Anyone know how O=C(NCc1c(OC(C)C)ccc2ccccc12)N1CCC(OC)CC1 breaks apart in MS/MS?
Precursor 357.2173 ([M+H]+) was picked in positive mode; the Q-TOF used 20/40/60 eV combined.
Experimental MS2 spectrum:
82.066 0.03
98.098 0.02
110.061 0.02
114.056 0.06
127.055 0.05
128.063 0.13
129.071 0.40
142.087 1.00
157.066 0.93
171.113 0.15
199.112 0.39
357.217 0.02
Ion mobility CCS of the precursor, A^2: 188.6
